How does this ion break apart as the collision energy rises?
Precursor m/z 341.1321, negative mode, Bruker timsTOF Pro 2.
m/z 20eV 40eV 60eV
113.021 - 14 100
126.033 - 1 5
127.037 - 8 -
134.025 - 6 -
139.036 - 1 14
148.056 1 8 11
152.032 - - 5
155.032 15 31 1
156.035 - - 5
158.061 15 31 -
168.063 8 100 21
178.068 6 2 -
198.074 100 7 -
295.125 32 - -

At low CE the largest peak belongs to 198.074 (C10H10F2NO-); by high CE, 113.021 (C6H3F2-) is largest.
What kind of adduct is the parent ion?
[M+HCOO]-
State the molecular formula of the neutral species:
C15H18F2N2O2
Top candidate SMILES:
CC1CC1NC(=O)N1CCOC(c2ccc(F)c(F)c2)C1
